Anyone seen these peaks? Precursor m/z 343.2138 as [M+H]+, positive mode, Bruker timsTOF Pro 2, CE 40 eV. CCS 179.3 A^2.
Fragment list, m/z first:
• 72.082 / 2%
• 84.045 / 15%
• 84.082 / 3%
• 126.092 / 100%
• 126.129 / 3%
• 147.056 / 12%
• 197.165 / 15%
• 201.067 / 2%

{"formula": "C19H26N4O2", "smiles": "CC(CNC(=O)CCn1cnc2ccccc2c1=O)CN1CCCC1", "name": "N-[2-methyl-3-(pyrrolidin-1-yl)propyl]-3-(4-oxo-3,4-dihydroquinazolin-3-yl)propanamide"}
